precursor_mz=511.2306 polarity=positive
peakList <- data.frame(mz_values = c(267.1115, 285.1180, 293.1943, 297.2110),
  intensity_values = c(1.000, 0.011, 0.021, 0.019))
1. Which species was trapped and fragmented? [2M+Na]+
2. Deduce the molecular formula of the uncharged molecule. C14H16N2O2
3. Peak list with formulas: 267.1115 C14H16N2NaO2+
4. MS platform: Bruker timsTOF Pro 2
5. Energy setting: 20 eV
6. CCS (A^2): 232.7
